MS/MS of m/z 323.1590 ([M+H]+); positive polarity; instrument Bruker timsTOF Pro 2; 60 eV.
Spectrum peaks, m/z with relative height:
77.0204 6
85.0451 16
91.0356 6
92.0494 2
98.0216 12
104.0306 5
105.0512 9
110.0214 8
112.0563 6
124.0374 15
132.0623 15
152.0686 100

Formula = C14H21F3N2O3
Groups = amide, piperidine, trifluoromethyl
Smiles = CC(=O)N1CC(NC(=O)COCC2CC2)CCC1C(F)(F)F
Name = N-[1-acetyl-6-(trifluoromethyl)piperidin-3-yl]-2-(cyclopropylmethoxy)acetamide
